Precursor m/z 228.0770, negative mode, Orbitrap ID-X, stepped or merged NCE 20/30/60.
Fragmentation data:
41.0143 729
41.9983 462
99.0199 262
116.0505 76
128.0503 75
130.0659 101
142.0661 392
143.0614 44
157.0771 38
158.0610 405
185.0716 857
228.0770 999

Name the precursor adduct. [M-H]-
Give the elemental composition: C12H11N3O2
In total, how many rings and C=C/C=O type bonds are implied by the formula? 9
Structure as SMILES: NC1=NC(=O)C(Cc2c[nH]c3ccccc23)O1
Compound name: (5R)-2-imino-5-(1H-indol-3-ylmethyl)-5H-1,3-oxazol-4-ol
Where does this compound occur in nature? Streptomyces griseus
